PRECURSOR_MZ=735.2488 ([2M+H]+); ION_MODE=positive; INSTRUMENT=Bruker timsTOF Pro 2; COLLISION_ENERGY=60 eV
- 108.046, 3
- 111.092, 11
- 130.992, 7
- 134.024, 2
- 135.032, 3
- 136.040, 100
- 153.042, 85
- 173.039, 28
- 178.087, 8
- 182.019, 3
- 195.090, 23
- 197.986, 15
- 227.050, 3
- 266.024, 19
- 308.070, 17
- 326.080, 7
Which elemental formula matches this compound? C16H21N3O5S
What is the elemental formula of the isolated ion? C32H43N6O10S2+
Please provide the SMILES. C(C)(C)Oc1ccc(C(=O)O)cc1NS(=O)(=O)c1cnn(C(C)C)c1
Annotated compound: 3-[1-(propan-2-yl)-1H-pyrazole-4-sulfonamido]-4-(propan-2-yloxy)benzoic acid
